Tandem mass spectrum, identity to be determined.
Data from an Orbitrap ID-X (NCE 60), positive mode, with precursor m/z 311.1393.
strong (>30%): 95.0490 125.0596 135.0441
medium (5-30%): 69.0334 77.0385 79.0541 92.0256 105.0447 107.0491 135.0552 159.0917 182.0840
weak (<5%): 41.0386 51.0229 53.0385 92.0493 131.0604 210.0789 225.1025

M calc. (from [M+H]+): 311.1393 - 1.0073 = 310.1320 Da
Filtering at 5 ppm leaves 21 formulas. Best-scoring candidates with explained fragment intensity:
C18H18N2O3 +0.9 ppm, 100%
C15H19FN2O4 -2.8 ppm, 96%
C12H19N6O2P +4.2 ppm, 100%
C16H23O4P -4.4 ppm, 84%
Candidate C18H18N2O3 preferred (+0.9 ppm, RDBE 11); candidates such as C12H19N6O2P achieve the same coverage only with more heteroatom kinds.
Interpreting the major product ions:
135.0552 C7H7N2O+, loss of C11H12O2
135.0441 C8H7O2+, loss of C10H12N2O; methylenedioxybenzyl or methoxybenzoyl
107.0491 C7H7O+, loss of C11H12N2O2
105.0447 C6H5N2+, loss of C12H14O3
95.0490 C6H7O+, loss of C12H12N2O2
92.0256 C6H4O+, loss of C12H15N2O2
69.0334 C4H5O+, loss of C14H14N2O2
Conclusion: 5-(3-methoxybenzoyl)-4-methyl-1,3,4,5-tetrahydro-2H-1,5-benzodiazepin-2-one, C18H18N2O3, c12ccccc1N(C(=O)c1cccc(OC)c1)C(C)CC(=O)N2.
